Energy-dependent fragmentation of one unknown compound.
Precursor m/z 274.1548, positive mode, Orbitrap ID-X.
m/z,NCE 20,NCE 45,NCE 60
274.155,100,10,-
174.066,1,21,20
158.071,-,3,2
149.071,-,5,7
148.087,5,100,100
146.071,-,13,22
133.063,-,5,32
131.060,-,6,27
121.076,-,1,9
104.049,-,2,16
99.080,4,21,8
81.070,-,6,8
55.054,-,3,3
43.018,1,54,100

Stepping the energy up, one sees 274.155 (C15H20N3O2+) lose its lead to 43.018 (C2H3O+).
adduct	[M+H]+
fragments	174.066 C9H8N3O+, 148.087 C8H10N3+, 146.071 C8H8N3+, 133.063 C7H7N3+, 131.060 C8H7N2+, 104.049 C7H6N+, 99.080 C6H11O+, 43.018 C2H3O+
formula	C15H19N3O2
smiles	Cc1cc(NC(=O)C2OC(C)CC2C)cc2[nH]ncc12
